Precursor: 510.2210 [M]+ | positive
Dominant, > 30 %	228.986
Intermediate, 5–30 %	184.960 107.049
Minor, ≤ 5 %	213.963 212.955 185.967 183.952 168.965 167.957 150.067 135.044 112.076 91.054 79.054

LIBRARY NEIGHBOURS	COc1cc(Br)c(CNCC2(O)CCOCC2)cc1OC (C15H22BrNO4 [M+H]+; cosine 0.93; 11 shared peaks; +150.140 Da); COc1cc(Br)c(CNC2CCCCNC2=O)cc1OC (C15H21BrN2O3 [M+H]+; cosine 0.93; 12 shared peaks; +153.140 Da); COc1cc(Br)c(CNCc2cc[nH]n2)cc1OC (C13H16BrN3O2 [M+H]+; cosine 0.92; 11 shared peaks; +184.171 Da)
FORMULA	C26H41BrNO4+
DIAGNOSTIC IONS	107.049 = hydroxybenzyl
GROUPS	methoxy; quaternary ammonium; benzene ring; morpholine; aryl bromide
SMILES	COc1cc(Br)c(C[N+]2(CCOCCC3CCC4CC3C4(C)C)CCOCC2)cc1OC
NAME	Pinaverium
INSTRUMENT	Orbitrap ID-X
COLLISION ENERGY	60% (normalized)
